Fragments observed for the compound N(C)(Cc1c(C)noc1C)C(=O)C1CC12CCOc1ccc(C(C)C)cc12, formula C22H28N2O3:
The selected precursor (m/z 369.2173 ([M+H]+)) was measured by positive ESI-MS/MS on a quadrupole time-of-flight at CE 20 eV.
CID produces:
+++ (>30%): [187.0759 [C12H11O2+] 229.1228 [C15H17O2+]]
++ (5-30%): [110.0606 [C6H8NO+] 259.1572 [C16H21NO2+] 260.1646 [C16H22NO2+] 369.2179 [C22H29N2O3+]]
+ (<5%): [272.1653 [C17H22NO2+]]
